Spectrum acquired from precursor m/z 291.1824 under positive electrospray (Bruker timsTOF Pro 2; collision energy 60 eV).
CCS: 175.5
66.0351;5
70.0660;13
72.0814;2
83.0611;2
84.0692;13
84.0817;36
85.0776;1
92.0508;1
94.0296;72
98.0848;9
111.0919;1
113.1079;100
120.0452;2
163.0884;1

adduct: [M+H]+
formula: C15H22N4O2
fragments: 113.1079 C6H13N2+, 98.0848 C5H10N2+, 94.0296 C5H4NO+, 84.0817 C5H10N+, 84.0692 C4H8N2+, 70.0660 C4H8N+, 66.0351 C4H4N+
smiles: CC(C(=O)NC1CC1)N1CCN(C(=O)c2ccc[nH]2)CC1
